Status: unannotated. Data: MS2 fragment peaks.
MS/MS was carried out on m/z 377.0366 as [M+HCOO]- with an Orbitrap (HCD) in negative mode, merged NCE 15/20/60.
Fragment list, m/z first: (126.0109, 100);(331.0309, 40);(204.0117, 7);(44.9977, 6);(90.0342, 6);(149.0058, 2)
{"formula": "C16H13ClN2O2S", "smiles": "O=C(NCc1cc(-c2ccco2)cs1)Nc1ccccc1Cl"}
